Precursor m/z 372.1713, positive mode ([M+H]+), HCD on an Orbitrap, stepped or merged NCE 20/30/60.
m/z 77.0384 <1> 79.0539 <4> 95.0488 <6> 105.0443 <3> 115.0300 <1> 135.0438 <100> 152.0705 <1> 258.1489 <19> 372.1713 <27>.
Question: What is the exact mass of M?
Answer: 371.1645
Question: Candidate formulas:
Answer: C8H22F5N9S (+0.3 ppm), C20H22FN3O3 (-1.3 ppm), C13H19F2N9O2 (+2.8 ppm), C22H26ClNO2 (-3.2 ppm); 36 CHNOPSFCl formulas within 5 ppm
Question: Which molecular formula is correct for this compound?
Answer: C20H22FN3O3
Question: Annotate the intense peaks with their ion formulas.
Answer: 258.1489 C16H20NO2+; 135.0438 C8H7O2+; 95.0488 C6H7O+; 79.0539 C6H7+
Question: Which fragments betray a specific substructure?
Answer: 135.0438 = methylenedioxybenzyl or methoxybenzoyl
Question: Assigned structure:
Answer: COc1ccccc1C(=O)N1CC2CCCC2(COc2ncc(F)cn2)C1
